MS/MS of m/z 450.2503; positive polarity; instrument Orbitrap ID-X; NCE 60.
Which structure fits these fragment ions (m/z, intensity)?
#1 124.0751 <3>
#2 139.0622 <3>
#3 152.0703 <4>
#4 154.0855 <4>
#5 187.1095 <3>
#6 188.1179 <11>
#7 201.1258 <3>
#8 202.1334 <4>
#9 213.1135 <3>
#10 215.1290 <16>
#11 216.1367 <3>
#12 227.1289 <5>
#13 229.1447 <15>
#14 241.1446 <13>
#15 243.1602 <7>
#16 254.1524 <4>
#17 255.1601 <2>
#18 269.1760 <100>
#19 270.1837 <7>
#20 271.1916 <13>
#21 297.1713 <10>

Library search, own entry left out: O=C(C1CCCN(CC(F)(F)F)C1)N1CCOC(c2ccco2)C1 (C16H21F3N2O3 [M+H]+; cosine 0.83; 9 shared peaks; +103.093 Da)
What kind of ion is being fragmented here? [M+H]+
Possible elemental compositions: C25H31N5O3 (+0.7 ppm), C22H40FNO3S2 (-0.8 ppm), C22H38ClF2N3S (-2.8 ppm), C15H29F6N9 (-4.4 ppm); 50 CHNOPSFCl formulas within 5 ppm
Best-fit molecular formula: C25H31N5O3
Report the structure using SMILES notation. CCc1nc2cc(N3CCCC(C(=O)Nc4ccc(OC)cc4OC)C3)cnc2nc1CC
Name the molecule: 1-{2,3-DIETHYLPYRIDO[2,3-B]PYRAZIN-7-YL}-N-(2,4-DIMETHOXYPHENYL)PIPERIDINE-3-CARBOXAMIDE
